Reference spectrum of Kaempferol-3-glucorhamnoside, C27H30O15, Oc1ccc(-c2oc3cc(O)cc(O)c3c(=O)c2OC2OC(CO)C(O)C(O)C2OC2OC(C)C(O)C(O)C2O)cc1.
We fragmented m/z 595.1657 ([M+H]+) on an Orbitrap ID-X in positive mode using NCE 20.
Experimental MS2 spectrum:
287.055; 1000 = C15H11O6+ / 85.028; 53 = C4H5O2+ / 129.054; 39 = C6H9O3+ / 71.049; 21 = C4H7O+
